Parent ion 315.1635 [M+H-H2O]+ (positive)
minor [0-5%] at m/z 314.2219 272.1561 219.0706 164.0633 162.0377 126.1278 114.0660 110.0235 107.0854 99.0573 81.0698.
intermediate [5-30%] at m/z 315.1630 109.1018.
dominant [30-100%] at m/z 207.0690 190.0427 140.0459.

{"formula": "C14H22F2N4O3", "fragments": "207.0690 C6H9F2N4O2+; 190.0427 C6H6F2N3O2+; 140.0459 C5H6N3O2+; 126.1278 C8H16N+; 109.1018 C8H13+", "groups": "alcohol, urea, pyrazole", "name": "3-[5-(difluoromethoxy)-1-methyl-1H-pyrazol-3-yl]-1-[(1-hydroxycycloheptyl)methyl]urea", "smiles": "Cn1nc(NC(=O)NCC2(O)CCCCCC2)cc1OC(F)F", "instrument": "Bruker timsTOF Pro 2", "collision_energy": "stepped 20/40/60 eV", "ccs": "178.4"}
